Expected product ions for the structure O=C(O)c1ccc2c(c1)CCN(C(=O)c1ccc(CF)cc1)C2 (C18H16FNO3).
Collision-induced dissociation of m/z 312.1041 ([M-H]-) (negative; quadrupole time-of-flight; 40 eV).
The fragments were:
128.050 = 135
129.058 = 81
130.066 = 1000
132.081 = 21
178.068 = 33
248.109 = 190
268.115 = 78
